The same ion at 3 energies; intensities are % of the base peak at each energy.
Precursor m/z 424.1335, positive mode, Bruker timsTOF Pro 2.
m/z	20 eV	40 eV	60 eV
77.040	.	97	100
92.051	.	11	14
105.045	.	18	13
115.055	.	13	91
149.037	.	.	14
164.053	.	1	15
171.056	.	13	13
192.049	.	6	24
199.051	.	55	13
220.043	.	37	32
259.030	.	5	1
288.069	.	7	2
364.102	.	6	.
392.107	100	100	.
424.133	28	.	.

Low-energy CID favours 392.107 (C21H18N3O3S+), whereas high-energy CID favours 77.040 (C6H5+).
{"adduct": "[M+H]+", "fragments": "392.107 C21H18N3O3S+; 220.043 C11H10NO2S+; 199.051 C11H7N2O2+; 192.049 C10H10NOS+; 171.056 C10H7N2O+; 164.053 C9H10NS+; 77.040 C6H5+", "formula": "C22H21N3O4S", "smiles": "COC(=O)c1c(NC(=O)c2ccc(=O)n(-c3ccccc3)n2)sc2c1CCCCC2"}
